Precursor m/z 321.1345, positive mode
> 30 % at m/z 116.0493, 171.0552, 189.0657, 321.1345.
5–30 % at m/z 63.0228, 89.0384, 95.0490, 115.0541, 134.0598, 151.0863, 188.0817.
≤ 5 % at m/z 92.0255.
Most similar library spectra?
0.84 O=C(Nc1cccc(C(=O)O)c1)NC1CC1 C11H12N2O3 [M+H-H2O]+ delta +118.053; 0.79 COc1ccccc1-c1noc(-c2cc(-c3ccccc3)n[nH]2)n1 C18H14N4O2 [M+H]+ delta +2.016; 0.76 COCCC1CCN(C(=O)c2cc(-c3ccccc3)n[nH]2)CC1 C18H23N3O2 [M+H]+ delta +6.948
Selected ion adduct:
[M+H]+
State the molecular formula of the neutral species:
C18H16N4O2
Main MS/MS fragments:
188.0817 C10H10N3O+, 171.0552 C10H7N2O+, 151.0863 C8H11N2O+, 134.0598 C8H8NO+, 116.0493 C8H6N+, 95.0490 C6H7O+, 89.0384 C7H5+, 63.0228 C5H3+
Resolved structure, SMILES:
COc1ccc(C=NNC(=O)c2cc(-c3ccccc3)n[nH]2)cc1
MS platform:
Orbitrap ID-X, MSn scans merged into one pseudo-MS2
Which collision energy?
merged NCE 15/20/30/40/60
